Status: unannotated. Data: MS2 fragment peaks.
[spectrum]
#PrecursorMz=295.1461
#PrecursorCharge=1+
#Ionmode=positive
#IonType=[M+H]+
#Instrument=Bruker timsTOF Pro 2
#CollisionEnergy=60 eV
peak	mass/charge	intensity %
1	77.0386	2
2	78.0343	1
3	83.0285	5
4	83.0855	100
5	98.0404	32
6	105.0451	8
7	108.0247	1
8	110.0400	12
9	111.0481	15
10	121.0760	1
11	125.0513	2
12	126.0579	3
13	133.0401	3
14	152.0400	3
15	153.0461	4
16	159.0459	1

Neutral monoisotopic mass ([M+H]+): 295.1461 - 1.0073 = 294.1388 Da
Q: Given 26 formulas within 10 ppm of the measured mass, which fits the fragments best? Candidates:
C15H19FN2O3 +2.9 ppm, 100%
C13H21F3N2S +3.6 ppm, 92%
C13H16F2N6 -5.5 ppm, 97%
C9H20FN6O2P +6.4 ppm, 94%
C8H16F2N8O2 +8.1 ppm, 92%
C15H19FN2O3 explains m/z 152.0400 as C7H5FN2O+, a fragment for which C13H16F2N6 has no subformula.
Formula C15H19FN2O3 matches the most product ion signal (+2.9 ppm, 7 rings plus double bonds).
Identify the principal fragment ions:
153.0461 C7H6FN2O+, loss of C8H14O2
111.0481 C6H6FN+, loss of C9H14NO3
110.0400 C6H5FN+, loss of C9H15NO3
105.0451 C6H5N2+, loss of C9H15FO3
83.0855 C6H11+, loss of C9H9FN2O3
Possible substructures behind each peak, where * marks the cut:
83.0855 *C1(C)CCCC1
Pretty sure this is methyl N-[2-fluoro-5-(1-methylcyclopentaneamido)phenyl]carbamate, C15H19FN2O3, SMILES COC(=O)Nc1cc(NC(=O)C2(C)CCCC2)ccc1F.
